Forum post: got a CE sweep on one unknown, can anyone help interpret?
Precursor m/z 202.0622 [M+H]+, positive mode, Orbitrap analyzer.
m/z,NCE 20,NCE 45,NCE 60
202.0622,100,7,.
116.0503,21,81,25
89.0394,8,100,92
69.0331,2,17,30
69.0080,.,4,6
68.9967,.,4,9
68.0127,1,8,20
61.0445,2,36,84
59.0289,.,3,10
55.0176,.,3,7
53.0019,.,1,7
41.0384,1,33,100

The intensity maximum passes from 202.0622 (C7H9FN3O3+) at low energy to 41.0384 (C3H5+) at high energy.
Fragment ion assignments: 89.0394 C4H6FO+; 69.0331 C4H5O+; 61.0445 C3H6F+; 41.0384 C3H5+. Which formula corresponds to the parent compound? C7H8FN3O3. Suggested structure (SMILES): O=C(O)c1cn(C2COCC2F)nn1.
